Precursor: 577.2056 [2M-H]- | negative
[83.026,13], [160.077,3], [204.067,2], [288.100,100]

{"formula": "C14H15N3O4", "precursor_ion": "C28H29N6O8-", "groups": "carboxylic acid, amide, benzene ring", "smiles": "CCC(NC(=O)c1cccc(C(=O)O)c1)c1noc(C)n1", "instrument": "Bruker timsTOF Pro 2", "collision_energy": "20/40/60 eV combined", "ccs": "232.3"}
